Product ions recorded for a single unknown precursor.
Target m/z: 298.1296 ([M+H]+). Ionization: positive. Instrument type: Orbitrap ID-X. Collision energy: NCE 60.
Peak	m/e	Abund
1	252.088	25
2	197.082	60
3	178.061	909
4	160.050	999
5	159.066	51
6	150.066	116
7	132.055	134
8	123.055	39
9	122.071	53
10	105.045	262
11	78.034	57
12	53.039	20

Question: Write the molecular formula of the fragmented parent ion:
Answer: C15H16N5O2+
Question: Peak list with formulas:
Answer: 160.050 C8H6N3O+, 132.055 C7H6N3+, 105.045 C6H5N2+
Question: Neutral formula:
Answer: C15H15N5O2
Question: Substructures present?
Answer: amide, pyridine, pyrazole, pyrimidine
Question: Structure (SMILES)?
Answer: CCOc1ncccc1NC(=O)c1cnn2ccc(C)nc12
